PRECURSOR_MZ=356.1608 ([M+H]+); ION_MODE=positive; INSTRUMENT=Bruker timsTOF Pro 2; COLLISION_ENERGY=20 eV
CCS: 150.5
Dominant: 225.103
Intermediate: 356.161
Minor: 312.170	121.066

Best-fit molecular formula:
C19H21N3O4
What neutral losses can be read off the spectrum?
CO2 (carbon dioxide) to 312.170
Determine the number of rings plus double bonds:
11
Functional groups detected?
carboxylic acid; amide; benzene ring; pyridine
Canonical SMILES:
CC(NC(=O)C(C)(C)C(=O)O)c1ccc(NC(=O)c2ccncc2)cc1
